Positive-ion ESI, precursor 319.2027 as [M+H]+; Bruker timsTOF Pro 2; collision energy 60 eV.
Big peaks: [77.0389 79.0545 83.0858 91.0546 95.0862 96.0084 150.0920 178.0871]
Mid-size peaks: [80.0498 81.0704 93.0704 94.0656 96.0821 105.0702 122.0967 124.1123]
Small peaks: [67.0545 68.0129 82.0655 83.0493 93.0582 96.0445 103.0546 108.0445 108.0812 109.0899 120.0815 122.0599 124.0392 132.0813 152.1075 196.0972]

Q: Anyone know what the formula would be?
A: C18H26N2O3
Q: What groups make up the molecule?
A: amide; pyrrolidine
Q: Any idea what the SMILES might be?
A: O=C(c1coc(C2CCCCC2)n1)N1CCCC1C1CCCO1
